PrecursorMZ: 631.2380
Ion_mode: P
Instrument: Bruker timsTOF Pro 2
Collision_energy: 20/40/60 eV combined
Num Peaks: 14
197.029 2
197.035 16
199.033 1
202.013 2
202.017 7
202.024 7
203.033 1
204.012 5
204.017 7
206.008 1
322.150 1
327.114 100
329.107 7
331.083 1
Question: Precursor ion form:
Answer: [2M+Na]+
Question: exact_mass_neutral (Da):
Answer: 304.1245
Question: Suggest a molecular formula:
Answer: C16H20N2O2S
Question: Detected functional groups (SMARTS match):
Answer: nitrile; sulfonamide; benzene ring
Question: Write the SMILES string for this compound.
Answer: N#CC1CCC(S(=O)(=O)NC2CCCc3ccccc32)C1
